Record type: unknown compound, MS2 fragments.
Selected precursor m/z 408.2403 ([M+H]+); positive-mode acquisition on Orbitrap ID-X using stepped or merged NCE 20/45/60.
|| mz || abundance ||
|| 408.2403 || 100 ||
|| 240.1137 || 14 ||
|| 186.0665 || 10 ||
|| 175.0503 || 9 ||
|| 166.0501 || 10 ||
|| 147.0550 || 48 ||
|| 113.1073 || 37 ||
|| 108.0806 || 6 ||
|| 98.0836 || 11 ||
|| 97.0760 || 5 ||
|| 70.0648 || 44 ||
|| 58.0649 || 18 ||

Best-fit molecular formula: C23H29N5O2. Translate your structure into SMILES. CN1CCN(CC#CCOC2CCN(C(=O)c3cnc4ccccc4n3)CC2)CC1.
